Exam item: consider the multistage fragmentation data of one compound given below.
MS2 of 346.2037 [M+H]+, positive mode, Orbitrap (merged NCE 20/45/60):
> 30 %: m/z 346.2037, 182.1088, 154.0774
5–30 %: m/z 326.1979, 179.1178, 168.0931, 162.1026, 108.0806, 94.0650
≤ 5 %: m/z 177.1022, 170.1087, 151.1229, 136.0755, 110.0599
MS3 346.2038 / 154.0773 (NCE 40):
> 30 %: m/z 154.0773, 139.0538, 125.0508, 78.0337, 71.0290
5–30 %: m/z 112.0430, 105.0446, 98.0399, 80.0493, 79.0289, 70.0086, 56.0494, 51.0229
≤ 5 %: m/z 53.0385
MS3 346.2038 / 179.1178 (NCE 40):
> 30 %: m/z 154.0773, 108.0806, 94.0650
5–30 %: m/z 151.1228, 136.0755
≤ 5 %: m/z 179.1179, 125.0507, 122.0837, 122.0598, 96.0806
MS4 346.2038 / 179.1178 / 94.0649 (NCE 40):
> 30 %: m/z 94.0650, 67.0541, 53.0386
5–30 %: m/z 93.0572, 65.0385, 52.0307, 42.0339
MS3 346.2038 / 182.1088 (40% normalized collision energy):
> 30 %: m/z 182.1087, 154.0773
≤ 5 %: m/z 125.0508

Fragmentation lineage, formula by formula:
C18H25FN5O+, minus C11H16N2O gives C7H9FN3+
C18H25FN5O+, minus C8H10FN3 gives C10H15N2O+, minus C4H7NO gives C6H8N+
C18H25FN5O+, minus C9H12N2O gives C9H13FN3+
Top-ranked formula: C18H24FN5O. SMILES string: CCc1ncnc(N2CCCN(Cc3ccn(C)c(=O)c3)CC2)c1F.
